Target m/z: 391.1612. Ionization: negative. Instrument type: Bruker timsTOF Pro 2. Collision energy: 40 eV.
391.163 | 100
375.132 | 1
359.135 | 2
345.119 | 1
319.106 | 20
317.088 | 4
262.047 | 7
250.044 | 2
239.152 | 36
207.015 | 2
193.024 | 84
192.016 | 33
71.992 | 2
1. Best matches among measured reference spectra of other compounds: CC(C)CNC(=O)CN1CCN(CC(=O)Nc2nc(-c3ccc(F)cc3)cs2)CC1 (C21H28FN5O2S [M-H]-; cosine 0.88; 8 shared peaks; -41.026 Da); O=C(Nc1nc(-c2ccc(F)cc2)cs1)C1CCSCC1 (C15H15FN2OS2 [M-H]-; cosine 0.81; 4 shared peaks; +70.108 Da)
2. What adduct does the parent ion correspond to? [M-H]-
3. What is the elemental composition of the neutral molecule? C19H25FN4O2S
4. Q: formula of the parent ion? C19H24FN4O2S-
5. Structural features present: amide; alcohol; tertiary amine; benzene ring; piperazine; thiazole; aryl fluoride
6. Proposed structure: CC(C)(CO)N1CCN(CC(=O)Nc2nc(-c3ccc(F)cc3)cs2)CC1
